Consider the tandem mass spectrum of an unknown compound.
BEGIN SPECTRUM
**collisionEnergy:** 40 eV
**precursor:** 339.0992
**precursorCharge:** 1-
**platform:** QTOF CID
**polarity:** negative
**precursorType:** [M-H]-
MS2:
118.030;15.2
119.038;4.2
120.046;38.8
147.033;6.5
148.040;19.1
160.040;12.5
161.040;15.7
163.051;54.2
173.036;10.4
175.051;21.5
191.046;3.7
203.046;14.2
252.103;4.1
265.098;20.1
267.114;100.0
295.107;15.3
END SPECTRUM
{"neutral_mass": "340.1059", "precursor_ion": "C18H15N2O5-", "fragments": "267.114 C16H15N2O2-, 163.051 C8H7N2O2-, 120.046 C7H6NO-", "formula": "C18H16N2O5", "rdbe": "12", "groups": "carboxylic acid; amide; lactam; benzene ring", "smiles": "O=C1COc2ccc(C(=O)NCCc3cccc(C(=O)O)c3)cc2N1", "name": "3-{2-[(3-oxo-3,4-dihydro-2H-1,4-benzoxazin-6-yl)formamido]ethyl}benzoic acid"}
